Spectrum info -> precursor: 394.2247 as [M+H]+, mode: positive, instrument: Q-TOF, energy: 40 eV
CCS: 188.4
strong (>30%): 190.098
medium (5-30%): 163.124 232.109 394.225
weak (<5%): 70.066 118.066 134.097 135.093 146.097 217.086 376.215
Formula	C22H27N5O2
Groups	amide, aniline nitrogen, benzene ring, pyridine, pyrrolidine, pyrazole
Name	1,4,6-trimethyl-5-{3-oxo-3-[3-(phenylamino)pyrrolidin-1-yl]propyl}-1H,2H,3H-pyrazolo[3,4-b]pyridin-3-one
Smiles	Cc1nc2c(c(C)c1CCC(=O)N1CCC(Nc3ccccc3)C1)c(=O)[nH]n2C
